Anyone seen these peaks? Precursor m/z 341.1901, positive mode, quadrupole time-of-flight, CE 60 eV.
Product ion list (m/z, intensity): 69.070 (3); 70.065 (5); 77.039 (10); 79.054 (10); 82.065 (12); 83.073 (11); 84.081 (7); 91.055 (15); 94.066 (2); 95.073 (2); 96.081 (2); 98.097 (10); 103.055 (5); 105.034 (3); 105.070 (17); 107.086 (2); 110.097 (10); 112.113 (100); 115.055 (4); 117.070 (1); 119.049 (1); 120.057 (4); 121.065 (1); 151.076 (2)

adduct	[M+H]+
formula	C17H28N2O3S
smiles	COc1ccc(S(=O)(=O)N(C)CC2CCN(C)CC2)c(C)c1C
name	4-methoxy-N,2,3-trimethyl-N-[(1-methylpiperidin-4-yl)methyl]benzene-1-sulfonamide
